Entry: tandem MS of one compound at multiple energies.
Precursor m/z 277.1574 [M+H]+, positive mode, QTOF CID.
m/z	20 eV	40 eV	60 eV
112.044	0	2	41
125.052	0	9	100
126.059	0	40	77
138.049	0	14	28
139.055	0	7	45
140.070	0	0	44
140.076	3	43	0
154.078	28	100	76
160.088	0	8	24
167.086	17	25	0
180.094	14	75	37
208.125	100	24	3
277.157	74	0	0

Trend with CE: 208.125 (C11H15FN3+) dominant early, 125.052 (C6H6FN2+) dominant late.
1. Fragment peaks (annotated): 208.125 C11H15FN3+; 180.094 C9H11FN3+; 160.088 C9H10N3+; 154.078 C7H9FN3+; 126.059 C6H7FN2+; 125.052 C6H6FN2+; 112.044 C5H5FN2+
2. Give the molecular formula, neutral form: C13H17FN6
3. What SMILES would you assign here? CCc1ncnc(N2CCC(n3ccnn3)CC2)c1F
